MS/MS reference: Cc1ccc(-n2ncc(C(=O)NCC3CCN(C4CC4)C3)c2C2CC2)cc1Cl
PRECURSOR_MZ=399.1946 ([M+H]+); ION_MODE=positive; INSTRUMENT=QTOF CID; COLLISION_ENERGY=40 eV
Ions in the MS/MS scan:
strong (>30%): 231.069 [C13H12ClN2+] 259.064 [C14H12ClN2O+]
medium (5-30%): 195.093 196.100 [C13H12N2+]
CCS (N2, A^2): 202.8
